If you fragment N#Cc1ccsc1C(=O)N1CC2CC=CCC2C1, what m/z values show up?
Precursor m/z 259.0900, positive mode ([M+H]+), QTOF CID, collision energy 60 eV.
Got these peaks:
x=64.0183 y=10
x=77.0387 y=13
x=79.0542 y=6
x=91.0542 y=7
x=107.9905 y=16
x=135.9857 y=100
Ion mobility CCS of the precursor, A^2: 156.4
